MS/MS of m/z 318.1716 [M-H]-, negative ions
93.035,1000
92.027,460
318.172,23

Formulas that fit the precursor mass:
C18H25NO4 (+1.6 ppm), C8H24ClF2N9 (-7.0 ppm), C15H29NO4S (-8.9 ppm), C13H23F2N5O2 (-9.7 ppm); 20 CHNOPSFCl formulas within 10 ppm
What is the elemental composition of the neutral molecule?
C18H25NO4
Inferred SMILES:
C1CC(C2COCCN(CCOc3cccc(C(=O)O)c3)C2)C1
Instrument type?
Bruker timsTOF Pro 2
CE:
40 eV
CCS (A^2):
177.6
